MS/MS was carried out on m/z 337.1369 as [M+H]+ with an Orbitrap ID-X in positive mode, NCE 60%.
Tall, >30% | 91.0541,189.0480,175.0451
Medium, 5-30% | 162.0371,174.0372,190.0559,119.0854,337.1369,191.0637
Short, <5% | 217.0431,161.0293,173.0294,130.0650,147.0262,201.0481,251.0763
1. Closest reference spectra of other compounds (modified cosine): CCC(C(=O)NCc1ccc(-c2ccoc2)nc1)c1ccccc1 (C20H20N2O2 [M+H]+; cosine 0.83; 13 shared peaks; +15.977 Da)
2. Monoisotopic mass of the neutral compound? 336.1296
3. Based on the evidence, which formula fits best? C20H20N2OS
4. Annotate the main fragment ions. 189.0480 C10H9N2S+; 175.0451 C10H9NS+; 91.0541 C7H7+
5. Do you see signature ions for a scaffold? 91.0541 = benzyl/tropylium
6. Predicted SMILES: c1(CNC(=O)C(CC)c2ccccc2)ccnc(-c2cccs2)c1
